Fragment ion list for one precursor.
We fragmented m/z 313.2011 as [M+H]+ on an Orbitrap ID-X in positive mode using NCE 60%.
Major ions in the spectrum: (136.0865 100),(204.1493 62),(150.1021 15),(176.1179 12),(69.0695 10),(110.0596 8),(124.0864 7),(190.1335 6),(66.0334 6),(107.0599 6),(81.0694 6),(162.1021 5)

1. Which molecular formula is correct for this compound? C18H24N4O
2. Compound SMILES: Cc1cc(OCC2CCN(c3ncnc(C)c3C)CC2)ccn1
